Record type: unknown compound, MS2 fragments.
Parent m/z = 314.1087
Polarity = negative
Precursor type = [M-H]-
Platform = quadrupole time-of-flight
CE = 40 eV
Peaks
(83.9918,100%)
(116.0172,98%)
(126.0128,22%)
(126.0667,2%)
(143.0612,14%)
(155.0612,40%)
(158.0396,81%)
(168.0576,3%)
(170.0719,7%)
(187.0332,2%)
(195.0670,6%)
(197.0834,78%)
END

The [M-H]- assignment implies a neutral mass of 314.1087 + 1.0073 = 315.1160 Da.
43 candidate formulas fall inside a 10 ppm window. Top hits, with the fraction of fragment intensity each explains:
C15H17N5OS +1.9 ppm, 100%
C13H22N3O2PS -3.4 ppm, 100%
C14H21NO5S +6.1 ppm, 95%
C8H22N5O4PS +9.4 ppm, 99%
Tied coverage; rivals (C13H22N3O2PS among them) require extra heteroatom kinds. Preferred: C15H17N5OS, +1.9 ppm, RDBE 10.
Product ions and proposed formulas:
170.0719 C10H8N3-, loss of C5H8N2OS
158.0396 C5H8N3OS-, loss of C10H8N2
155.0612 C10H7N2-, loss of C5H9N3OS
143.0612 C9H7N2-, loss of C6H9N3OS
126.0128 C4H4N3S-, loss of C11H12N2O
83.9918 C3H2NS-, loss of C12H14N4O
Final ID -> COCCc1nsc(NCc2ccccc2-c2ncc[nH]2)n1 | C15H17N5OS
Remember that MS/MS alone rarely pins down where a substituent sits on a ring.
